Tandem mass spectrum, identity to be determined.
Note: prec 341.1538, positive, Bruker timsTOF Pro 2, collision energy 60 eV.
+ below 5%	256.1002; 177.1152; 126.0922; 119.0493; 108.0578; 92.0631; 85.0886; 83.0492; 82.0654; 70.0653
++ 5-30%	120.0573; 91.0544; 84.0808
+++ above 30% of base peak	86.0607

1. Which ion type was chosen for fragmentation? [M+H]+
2. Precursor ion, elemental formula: C16H25N2O4S+
3. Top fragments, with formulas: 120.0573 C8H8O+; 91.0544 C7H7+; 86.0607 C4H8NO+
4. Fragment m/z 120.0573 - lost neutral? C8H17N2O3S
5. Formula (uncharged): C16H24N2O4S
6. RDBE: 6
7. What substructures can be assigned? lactam; tertiary amine; benzene ring
8. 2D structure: CC1(C)CC(=O)NCCN1CCOc1cccc(S(C)(=O)=O)c1
